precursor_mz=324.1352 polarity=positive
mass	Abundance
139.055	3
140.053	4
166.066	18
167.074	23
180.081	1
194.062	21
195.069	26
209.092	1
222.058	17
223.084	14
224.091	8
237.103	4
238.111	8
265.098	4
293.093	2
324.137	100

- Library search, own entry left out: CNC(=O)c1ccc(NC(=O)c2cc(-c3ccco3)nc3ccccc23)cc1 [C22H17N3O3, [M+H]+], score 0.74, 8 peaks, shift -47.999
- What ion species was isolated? [M+H]+
- Possible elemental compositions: C11H17N9OS (+0.8 ppm), C11H22F4NO3P (+1.8 ppm), C16H22NO4P (-2.2 ppm), C18H17N3O3 (+2.9 ppm), C9H20F3N3O6 (-7.7 ppm); 42 CHNOPSFCl formulas within 10 ppm
- From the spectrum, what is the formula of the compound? C18H17N3O3
- Annotate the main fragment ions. 195.069 C13H9NO+; 194.062 C13H8NO+; 167.074 C12H9N+
- Report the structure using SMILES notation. c1ccc(-c2cc(C(=O)N(C)CC(=O)NC)c3ccccc3n2)o1
- MS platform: Bruker timsTOF Pro 2
- Energy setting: stepped 20/40/60 eV
- CCS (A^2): 177.1
